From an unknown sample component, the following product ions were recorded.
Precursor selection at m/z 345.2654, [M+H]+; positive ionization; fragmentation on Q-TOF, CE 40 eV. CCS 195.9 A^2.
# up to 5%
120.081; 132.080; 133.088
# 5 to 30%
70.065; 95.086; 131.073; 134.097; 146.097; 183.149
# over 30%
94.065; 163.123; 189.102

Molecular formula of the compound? C20H32N4O
Inferred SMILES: Cc1cccc(C2CCCN2C(=O)NC2CCC(CN(C)C)CC2)n1
